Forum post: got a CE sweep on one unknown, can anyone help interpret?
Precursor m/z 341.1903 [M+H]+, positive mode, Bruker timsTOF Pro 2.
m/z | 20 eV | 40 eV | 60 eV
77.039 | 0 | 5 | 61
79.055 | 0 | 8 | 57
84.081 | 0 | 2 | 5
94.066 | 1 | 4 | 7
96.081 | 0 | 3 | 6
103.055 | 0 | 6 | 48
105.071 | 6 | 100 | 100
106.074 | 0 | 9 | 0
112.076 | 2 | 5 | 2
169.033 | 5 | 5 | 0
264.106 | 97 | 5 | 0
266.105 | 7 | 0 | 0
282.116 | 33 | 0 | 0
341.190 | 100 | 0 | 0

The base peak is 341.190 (C17H29N2O3S+) when the collision energy is low and 105.071 (C8H9+) when it is high.
Q: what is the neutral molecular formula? C17H28N2O3S. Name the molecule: [1-(2-ethylbenzenesulfonyl)-4-[(propan-2-yl)amino]piperidin-4-yl]methanol. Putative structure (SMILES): N(C(C)C)C1(CO)CCN(S(=O)(=O)c2ccccc2CC)CC1.
